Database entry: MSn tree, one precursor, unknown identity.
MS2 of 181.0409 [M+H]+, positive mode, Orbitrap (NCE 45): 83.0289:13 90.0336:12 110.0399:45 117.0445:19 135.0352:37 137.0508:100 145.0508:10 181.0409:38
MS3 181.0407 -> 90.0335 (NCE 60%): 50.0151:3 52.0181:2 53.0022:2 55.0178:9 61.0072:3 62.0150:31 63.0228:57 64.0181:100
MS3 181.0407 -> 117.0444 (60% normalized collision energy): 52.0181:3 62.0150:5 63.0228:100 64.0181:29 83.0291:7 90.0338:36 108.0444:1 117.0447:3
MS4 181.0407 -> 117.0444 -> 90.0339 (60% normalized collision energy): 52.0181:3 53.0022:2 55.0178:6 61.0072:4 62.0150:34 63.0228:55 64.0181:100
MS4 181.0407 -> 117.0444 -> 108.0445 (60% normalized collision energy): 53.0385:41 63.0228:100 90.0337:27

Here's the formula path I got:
C8H6FN2O2+ -(CHFO2)-> C7H5N2+ -(CHN)-> C6H4N+
Formula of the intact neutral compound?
C8H5FN2O2
What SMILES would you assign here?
O=C(O)c1cc2nc[nH]c2cc1F
